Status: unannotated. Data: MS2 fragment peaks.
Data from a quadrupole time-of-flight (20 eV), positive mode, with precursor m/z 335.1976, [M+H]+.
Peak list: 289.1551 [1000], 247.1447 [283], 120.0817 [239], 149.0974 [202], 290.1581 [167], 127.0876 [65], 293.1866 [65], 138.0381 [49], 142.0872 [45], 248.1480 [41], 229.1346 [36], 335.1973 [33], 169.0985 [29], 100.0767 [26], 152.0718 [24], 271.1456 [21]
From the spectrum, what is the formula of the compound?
C18H26N2O4
Proposed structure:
C(NC(=O)C1(O)CCCN(C(C)=O)C1)c1ccc(COCC)cc1
Identity:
1-acetyl-N-{[4-(ethoxymethyl)phenyl]methyl}-3-hydroxypiperidine-3-carboxamide
